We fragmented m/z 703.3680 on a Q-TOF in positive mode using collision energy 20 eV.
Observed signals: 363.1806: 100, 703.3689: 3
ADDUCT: [2M+Na]+
FORMULA: C19H24N4O2
PRECURSOR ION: C38H48N8NaO4+
